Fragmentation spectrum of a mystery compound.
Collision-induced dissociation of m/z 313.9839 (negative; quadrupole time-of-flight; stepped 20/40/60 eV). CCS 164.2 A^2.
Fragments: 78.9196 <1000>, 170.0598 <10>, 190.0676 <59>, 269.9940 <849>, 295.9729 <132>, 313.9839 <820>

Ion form [M-H]-; neutral M computed as 313.9839 + 1.0073 = 314.9912.
Allowing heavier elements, C12H11BrFNO3 fits at +1.7 ppm (RDBE 7).
Sub-formulas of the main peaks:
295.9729 C12H8BrFNO2-, loss of water (H2O)
269.9940 C11H10BrFNO-, loss of carbon dioxide (CO2)
190.0676 C11H9FNO-, loss of CHBrO2
78.9196 Br-, loss of C12H10FNO3; bromide
Fragment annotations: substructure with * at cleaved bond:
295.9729 *C(=O)C1CC1C(=O)NCc1cc(F)cc(Br)c1
269.9940 *C1CC1C(=O)NCc1cc(F)cc(Br)c1
190.0676 *c1cc(F)cc(CNC(=O)C2CC2*)c1
Pretty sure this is O=C(O)C1CC1C(=O)NCc1cc(F)cc(Br)c1 - formula checks out as C12H11BrFNO3.
